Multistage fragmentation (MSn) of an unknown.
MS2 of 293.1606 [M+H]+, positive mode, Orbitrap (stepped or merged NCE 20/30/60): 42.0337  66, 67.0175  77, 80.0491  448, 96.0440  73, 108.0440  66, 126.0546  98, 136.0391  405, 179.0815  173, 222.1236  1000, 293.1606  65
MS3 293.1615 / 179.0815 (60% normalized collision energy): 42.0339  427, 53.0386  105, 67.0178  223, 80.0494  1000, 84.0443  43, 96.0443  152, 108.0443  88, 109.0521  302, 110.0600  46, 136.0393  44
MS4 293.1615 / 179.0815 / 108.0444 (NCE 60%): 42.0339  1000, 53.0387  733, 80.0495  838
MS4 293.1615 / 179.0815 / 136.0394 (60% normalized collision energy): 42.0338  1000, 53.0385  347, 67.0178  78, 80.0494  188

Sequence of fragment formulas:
C14H21N4O3+, minus C5H10N2O gives C9H11N2O2+, minus C3H5NO gives C6H6NO+
C14H21N4O3+, minus C5H10N2O gives C9H11N2O2+, minus C2H5N gives C7H6NO2+
- Molecular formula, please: C14H20N4O3
- Library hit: N-ethyl-4-(1-methyl-2-oxo-1,2-dihydropyridine-4-carbonyl)piperazine-1-carboxamide
- Can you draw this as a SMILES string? CCNC(=O)N1CCN(C(=O)c2ccn(C)c(=O)c2)CC1
